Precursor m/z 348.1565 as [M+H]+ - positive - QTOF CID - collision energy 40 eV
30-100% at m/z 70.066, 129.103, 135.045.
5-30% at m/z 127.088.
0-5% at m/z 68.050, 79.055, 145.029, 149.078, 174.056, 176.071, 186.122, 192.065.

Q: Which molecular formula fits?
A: C17H21N3O5
Q: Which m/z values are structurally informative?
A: 70.066 = pyrrolinium (proline/pyrrolidine immonium)
Q: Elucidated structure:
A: CNC(=O)C1CCCN1C(=O)CNC(=O)Cc1cccc(C(=O)O)c1
